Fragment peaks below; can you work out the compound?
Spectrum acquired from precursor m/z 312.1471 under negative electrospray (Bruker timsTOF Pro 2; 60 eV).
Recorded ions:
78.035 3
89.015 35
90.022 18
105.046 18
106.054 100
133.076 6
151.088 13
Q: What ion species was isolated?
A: [M-H]-
Q: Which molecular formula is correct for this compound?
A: C16H19N5O2
Q: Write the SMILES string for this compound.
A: Cn1c(C#N)ccc1C(=O)NCC1CCCOC1c1cn[nH]c1
